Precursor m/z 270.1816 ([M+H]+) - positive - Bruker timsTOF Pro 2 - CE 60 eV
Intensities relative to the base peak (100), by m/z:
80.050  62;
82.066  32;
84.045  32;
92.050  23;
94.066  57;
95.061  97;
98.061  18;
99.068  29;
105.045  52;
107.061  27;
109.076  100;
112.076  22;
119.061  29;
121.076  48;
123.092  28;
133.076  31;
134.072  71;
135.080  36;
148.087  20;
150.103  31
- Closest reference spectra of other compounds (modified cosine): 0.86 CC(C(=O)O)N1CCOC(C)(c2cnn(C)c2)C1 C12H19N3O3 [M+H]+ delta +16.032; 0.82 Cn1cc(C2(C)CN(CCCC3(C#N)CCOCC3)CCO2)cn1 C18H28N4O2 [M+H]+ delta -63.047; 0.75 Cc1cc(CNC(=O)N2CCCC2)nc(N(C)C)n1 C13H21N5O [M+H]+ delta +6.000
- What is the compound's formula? C13H23N3O3
- What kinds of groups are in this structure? alcohol, methoxy, tertiary amine, morpholine, pyrazole
- SMILES: COCC(O)CN1CCOC(C)(c2cnn(C)c2)C1
